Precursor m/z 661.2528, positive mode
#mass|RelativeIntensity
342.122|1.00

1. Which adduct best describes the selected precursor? [2M+Na]+
2. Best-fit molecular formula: C19H17N3O2
3. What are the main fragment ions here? 342.122 C19H17N3NaO2+
4. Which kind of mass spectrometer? Bruker timsTOF Pro 2
5. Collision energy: 40 eV
6. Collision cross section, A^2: 261.1
